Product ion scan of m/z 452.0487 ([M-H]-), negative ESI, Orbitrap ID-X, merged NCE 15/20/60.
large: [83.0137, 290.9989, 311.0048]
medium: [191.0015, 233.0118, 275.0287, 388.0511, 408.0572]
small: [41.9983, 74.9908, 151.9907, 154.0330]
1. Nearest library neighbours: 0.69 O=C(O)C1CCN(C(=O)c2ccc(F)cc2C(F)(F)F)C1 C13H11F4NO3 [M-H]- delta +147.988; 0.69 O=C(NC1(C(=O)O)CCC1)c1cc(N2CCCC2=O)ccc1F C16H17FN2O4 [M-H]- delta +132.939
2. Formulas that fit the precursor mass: C10H18F6N3O6PS (+0.4 ppm), C19H17ClFN3O5S (-0.4 ppm), C18H9F2N9O2S (-1.8 ppm), C14H18Cl2F5N5S (-4.5 ppm), C14H10F6N7O2P (+4.9 ppm); 186 CHNOPSFCl formulas within 5 ppm
3. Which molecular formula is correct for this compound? C19H17ClFN3O5S
4. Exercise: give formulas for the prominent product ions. 408.0572 C18H16ClFN3O3S-; 388.0511 C18H12ClFN3O4-; 290.9989 C13H5ClFN2O3-; 233.0118 C11H6ClN2O2-; 83.0137 C4H3O2-
5. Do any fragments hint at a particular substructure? 41.9983 = cyanate
6. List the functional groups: carboxylic acid, amide, lactam, thioether, benzene ring, aryl fluoride, aryl chloride
7. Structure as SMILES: Cc1onc(-c2c(F)cccc2Cl)c1C(=O)NC1C(=O)N2C1SC(C)(C)C2C(=O)O
8. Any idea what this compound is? Flucloxacillin
